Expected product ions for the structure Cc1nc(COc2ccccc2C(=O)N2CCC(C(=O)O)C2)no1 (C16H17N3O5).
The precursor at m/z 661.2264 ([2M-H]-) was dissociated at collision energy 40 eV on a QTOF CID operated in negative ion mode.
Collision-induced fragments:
| m/z | rel. int. |
|---|---|
| 114.0555 | 33 |
| 190.0794 | 30 |
| 190.0875 | 152 |
| 216.0692 | 24 |
| 234.0759 | 155 |
| 330.1102 | 999 |
CCS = 241.8
